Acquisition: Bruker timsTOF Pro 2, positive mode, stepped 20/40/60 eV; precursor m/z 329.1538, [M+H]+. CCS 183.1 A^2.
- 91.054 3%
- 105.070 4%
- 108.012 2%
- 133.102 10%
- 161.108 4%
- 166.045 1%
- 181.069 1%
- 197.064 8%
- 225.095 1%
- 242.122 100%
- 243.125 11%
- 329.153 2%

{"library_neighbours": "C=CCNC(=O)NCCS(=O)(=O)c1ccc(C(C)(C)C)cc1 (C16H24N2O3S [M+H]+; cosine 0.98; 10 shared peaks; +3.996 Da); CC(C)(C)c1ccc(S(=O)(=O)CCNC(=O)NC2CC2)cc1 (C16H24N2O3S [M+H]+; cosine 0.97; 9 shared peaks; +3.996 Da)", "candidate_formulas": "C15H24N2O4S (+2.6 ppm), C15H24F4OS (-5.7 ppm), C15H27ClF2OS (+7.9 ppm); 50 CHNOPSFCl formulas within 10 ppm", "formula": "C15H24N2O4S", "precursor_ion": "C15H25N2O4S+", "fragments": "242.122 C12H20NO2S+; 197.064 C10H13O2S+; 133.102 C10H13+", "rdbe": "5", "smiles": "CC(C)(C)c1ccc(S(=O)(=O)CCNC(=O)NCCO)cc1"}
